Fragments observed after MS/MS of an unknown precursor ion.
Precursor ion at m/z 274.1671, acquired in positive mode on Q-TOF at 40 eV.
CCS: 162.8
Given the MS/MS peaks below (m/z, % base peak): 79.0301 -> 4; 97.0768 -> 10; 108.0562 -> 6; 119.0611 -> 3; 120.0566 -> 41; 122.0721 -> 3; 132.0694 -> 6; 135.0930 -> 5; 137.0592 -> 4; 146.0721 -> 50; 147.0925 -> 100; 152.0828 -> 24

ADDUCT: [M+H]+
FORMULA: C14H19N5O
GROUPS: methoxy, aniline nitrogen, pyrrolidine, imidazole, pyrimidine
SMILES: COC1CC(c2nc(C)c(C)[nH]2)N(c2ncccn2)C1
